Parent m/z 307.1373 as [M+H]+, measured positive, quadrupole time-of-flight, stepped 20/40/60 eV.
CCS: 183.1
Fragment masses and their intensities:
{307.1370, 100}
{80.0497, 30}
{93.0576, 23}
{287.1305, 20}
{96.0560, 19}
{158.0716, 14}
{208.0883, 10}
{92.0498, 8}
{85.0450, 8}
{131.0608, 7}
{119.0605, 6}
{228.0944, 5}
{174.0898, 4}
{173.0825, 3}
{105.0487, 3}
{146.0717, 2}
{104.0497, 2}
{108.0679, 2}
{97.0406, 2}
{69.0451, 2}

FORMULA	C15H16F2N4O
SMILES	O=C(Nc1cnn(Cc2ccncc2)c1)C1CCC(F)(F)C1
